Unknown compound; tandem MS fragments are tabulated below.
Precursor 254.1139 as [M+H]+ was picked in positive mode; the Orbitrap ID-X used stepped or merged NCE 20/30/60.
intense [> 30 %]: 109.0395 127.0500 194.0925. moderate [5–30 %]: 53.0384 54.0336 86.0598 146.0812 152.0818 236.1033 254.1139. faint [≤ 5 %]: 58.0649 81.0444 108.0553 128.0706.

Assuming [M+H]+, what neutral mass results? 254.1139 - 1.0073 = 253.1066 Da.
7 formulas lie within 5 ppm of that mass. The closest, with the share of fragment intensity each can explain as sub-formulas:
C11H15N3O4 +1.5 ppm, 100%
C8H16FN3O5 -3.1 ppm, 21%
C6H16ClN7O2 +4.8 ppm, 50%
Annotation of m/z 146.0812 as C6H12NO3+ requires C11H15N3O4; C6H16ClN7O2 cannot supply it.
Going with C11H15N3O4 here - most fragments fit it, +1.5 ppm off, RDBE 6.
Product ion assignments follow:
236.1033 C11H14N3O3+, loss of water (H2O)
194.0925 C9H12N3O2+, loss of acetic acid (C2H4O2)
152.0818 C7H10N3O+, loss of C4H6O3
146.0812 C6H12NO3+, loss of C5H4N2O
109.0395 C5H5N2O+, loss of C6H11NO3
86.0598 C4H8NO+, loss of C7H8N2O3
81.0444 C4H5N2+, loss of C7H11NO4
54.0336 C3H4N+, loss of C8H12N2O4
53.0384 C4H5+, loss of C7H11N3O4
Give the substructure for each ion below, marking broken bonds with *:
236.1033 *C(=O)CC1COCCN1C(=O)c1[nH]ncc1C
194.0925 *C1COCCN1C(=O)c1[nH]ncc1C
152.0818 *CCN(*)C(=O)c1[nH]ncc1C
146.0812 *N1CCOCC1CC(=O)O
Taken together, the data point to 2-[4-(4-methyl-1H-pyrazole-3-carbonyl)morpholin-3-yl]acetic acid (C11H15N3O4; Cc1cn[nH]c1C(=O)N1CCOCC1CC(=O)O).
